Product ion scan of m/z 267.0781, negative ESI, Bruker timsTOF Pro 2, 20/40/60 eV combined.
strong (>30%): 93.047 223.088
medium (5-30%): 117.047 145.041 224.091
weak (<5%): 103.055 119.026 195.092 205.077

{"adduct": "[M-H]-", "neutral_mass": "268.0848", "formula": "C15H12N2O3", "groups": "lactone; amide; benzene ring; pyridine", "smiles": "O=C1OC(C(=O)Nc2cccnc2)Cc2ccccc21"}
